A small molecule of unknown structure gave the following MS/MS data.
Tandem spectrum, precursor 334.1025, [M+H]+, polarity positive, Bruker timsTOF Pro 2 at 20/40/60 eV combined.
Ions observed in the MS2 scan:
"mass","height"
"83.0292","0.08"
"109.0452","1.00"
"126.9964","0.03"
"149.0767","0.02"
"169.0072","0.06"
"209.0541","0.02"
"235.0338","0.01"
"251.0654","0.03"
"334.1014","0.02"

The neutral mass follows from [M+H]+ as 334.1025 - 1.0073 = 333.0952 Da.
69 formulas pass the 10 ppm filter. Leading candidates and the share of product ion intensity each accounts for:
C16H16FN3O2S +1.5 ppm, 100%
C15H18ClF2NO3 +2.7 ppm, 100%
C14H18F2NO4P +3.2 ppm, 100%
C14H21FNO3PS -3.5 ppm, 100%
C11H17ClFN7S +4.1 ppm, 100%
Candidates C16H16FN3O2S and C15H18ClF2NO3 share identical fragment coverage; final call C16H16FN3O2S (+1.5 ppm, RDBE 10).
The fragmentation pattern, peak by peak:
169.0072 C6H5N2O2S+, loss of C10H12FN
126.9964 C4H3N2OS+, loss of C12H14FNO
109.0452 C7H6F+, loss of C9H11N3O2S; fluorobenzyl
Substructure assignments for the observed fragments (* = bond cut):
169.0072 *C(=O)c1csc(NC(C)=O)n1
109.0452 *Cc1ccc(F)cc1
With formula C16H16FN3O2S, the structure that explains the spectrum is CC(=O)Nc1nc(C(=O)N(Cc2ccc(F)cc2)C2CC2)cs1.
